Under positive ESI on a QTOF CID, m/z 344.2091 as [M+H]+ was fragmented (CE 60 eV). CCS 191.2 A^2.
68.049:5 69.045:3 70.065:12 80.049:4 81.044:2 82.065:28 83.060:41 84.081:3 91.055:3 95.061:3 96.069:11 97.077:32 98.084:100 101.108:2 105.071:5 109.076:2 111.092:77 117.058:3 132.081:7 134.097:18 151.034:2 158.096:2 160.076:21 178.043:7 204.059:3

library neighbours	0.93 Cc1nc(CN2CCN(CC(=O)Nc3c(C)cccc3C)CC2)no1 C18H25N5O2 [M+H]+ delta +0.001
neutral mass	343.2008
candidate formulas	C15H26FN5O3 (-0.4 ppm), C17H30ClN3O2 (-2.4 ppm), C18H25N5O2 (+2.9 ppm), C15H31F2NO3S (+7.4 ppm); 27 CHNOPSFCl formulas within 10 ppm
formula	C18H25N5O2
fragments	111.092 C6H11N2+, 98.084 C5H10N2+, 97.077 C5H9N2+, 83.060 C4H7N2+, 82.065 C5H8N+
name	N-(2,3-dimethylphenyl)-2-{4-[(3-methyl-1,2,4-oxadiazol-5-yl)methyl]piperazin-1-yl}acetamide
smiles	Cc1noc(CN2CCN(CC(=O)Nc3cccc(C)c3C)CC2)n1
